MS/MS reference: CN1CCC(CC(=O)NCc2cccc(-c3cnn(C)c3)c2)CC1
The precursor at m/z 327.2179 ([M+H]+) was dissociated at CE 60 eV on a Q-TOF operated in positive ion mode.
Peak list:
**tall (>30%)** 96.0812 [C6H10N+] / 103.0547 / 155.0609 [C10H7N2+] / 171.0920 [C11H11N2+]
**medium (5-30%)** 81.0577 [C5H7N+] / 83.0497 [C5H7O+] / 94.0656 [C6H8N+] / 115.0545 / 130.0653 [C9H8N+] / 140.1077 [C8H14NO+] / 143.0733 [C10H9N+] / 144.0809 [C10H10N+]
